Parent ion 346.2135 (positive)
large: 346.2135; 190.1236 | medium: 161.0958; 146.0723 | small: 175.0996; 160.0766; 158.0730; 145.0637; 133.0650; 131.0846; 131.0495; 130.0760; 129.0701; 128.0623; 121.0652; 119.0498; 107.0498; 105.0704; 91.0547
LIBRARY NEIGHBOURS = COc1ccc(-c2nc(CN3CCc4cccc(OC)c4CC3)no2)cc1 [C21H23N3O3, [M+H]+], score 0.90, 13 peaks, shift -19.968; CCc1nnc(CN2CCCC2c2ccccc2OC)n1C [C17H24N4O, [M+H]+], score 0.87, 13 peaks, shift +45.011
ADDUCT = [M+H]+
NEUTRAL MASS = 345.2052
FORMULA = C19H27N3O3
PRECURSOR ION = C19H28N3O3+
FRAGMENTS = 190.1236 C12H16NO+, 175.0996 C11H13NO+, 161.0958 C11H13O+, 91.0547 C7H7+
RDBE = 8
GROUPS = amide; methoxy; tertiary amine; benzene ring; piperidine
SMILES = COc1cccc2c1CCN(CC(=O)N1CCCC(C(N)=O)C1)CC2
NAME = 1-[2-(6-methoxy-2,3,4,5-tetrahydro-1H-3-benzazepin-3-yl)acetyl]piperidine-3-carboxamide
INSTRUMENT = Bruker timsTOF Pro 2
COLLISION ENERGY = stepped 20/40/60 eV
